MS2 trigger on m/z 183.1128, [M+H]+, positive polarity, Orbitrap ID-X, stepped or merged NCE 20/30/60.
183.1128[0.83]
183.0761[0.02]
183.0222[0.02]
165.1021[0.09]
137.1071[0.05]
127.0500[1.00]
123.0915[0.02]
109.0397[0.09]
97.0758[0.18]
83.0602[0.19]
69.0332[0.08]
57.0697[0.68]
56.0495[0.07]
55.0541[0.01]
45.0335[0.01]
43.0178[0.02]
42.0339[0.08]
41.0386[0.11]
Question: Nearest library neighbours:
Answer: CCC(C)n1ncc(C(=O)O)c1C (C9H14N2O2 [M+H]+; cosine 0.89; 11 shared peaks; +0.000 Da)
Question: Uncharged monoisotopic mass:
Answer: 182.1055
Question: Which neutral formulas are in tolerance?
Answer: C9H14N2O2 (0.0 ppm), C4H15ClN6 (+4.7 ppm)
Question: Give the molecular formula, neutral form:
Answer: C9H14N2O2
Question: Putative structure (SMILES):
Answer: Cc1c(C(=O)O)cnn1CC(C)C
